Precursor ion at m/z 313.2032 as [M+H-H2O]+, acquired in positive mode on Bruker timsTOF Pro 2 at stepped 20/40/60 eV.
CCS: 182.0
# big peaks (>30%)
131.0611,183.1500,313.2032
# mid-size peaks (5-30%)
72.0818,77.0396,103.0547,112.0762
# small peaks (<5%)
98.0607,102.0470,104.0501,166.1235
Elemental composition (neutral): C18H26N4O2
Functional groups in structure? amide, methoxy, secondary amine, benzene ring, pyrrolidine, imidazole
Structure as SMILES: COC1CNC(C(=O)NCCc2nc3ccccc3n2C(C)C)C1
Name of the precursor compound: (2R,4S)-4-methoxy-N-{2-[1-(propan-2-yl)-1H-1,3-benzodiazol-2-yl]ethyl}pyrrolidine-2-carboxamide
